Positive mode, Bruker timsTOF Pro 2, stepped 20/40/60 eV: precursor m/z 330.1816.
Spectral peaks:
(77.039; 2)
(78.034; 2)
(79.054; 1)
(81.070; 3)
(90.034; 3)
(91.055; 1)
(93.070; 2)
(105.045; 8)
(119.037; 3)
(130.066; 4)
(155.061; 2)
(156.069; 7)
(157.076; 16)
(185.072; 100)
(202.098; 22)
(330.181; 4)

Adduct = [M+H]+
Formula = C18H23N3O3
Smiles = O=C(NC1(CCO)CCOCC1)c1nc(C2CC2)n2ccccc12
